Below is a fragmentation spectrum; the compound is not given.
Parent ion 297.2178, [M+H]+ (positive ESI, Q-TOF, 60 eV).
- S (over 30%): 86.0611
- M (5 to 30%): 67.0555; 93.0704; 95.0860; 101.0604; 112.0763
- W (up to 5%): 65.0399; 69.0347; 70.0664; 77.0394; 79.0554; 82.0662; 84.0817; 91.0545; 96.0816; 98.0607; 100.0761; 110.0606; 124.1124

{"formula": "C16H28N2O3", "smiles": "COC(=O)CCCN1CCN(C(C)=O)C2(CCCCC2)C1"}
